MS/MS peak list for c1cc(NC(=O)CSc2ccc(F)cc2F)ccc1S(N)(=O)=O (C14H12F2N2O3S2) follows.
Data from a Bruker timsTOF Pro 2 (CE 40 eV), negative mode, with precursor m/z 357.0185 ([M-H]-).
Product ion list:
strong (>30%): 144.993 197.003
medium (5-30%): 77.966 113.021 171.023 172.007 211.067 231.040
Collision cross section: 180.2
